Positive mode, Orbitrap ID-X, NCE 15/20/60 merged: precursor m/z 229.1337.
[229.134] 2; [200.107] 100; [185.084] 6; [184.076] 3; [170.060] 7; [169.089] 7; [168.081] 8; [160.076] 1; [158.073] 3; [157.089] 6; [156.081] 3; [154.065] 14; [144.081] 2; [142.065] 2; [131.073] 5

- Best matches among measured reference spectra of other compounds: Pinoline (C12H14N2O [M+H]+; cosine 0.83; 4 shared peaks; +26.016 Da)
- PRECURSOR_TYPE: [M+H]+
- Possible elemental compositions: C6H18ClFN6 (-0.6 ppm), C14H16N2O (+0.7 ppm), C11H17FN2O2 (-4.3 ppm)
- What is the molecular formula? C14H16N2O
- Label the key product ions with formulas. 200.107 C13H14NO+; 185.084 C12H11NO+; 170.060 C11H8NO+; 169.089 C12H11N+; 168.081 C12H10N+; 157.089 C11H11N+; 154.065 C11H8N+; 131.073 C9H9N+
- Which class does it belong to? Indoles
- Predicted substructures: methoxy, secondary amine, benzene ring, indole
- What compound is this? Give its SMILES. COc1ccc2[nH]cc(C3=CCNCC3)c2c1
